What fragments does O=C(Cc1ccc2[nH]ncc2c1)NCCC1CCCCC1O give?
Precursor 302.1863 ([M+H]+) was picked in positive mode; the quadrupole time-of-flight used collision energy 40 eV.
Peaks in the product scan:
> 30 % | 131.061, 159.056
5–30 % | 109.102, 176.082
≤ 5 % | 81.070, 126.128
Ion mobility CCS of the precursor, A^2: 177.0
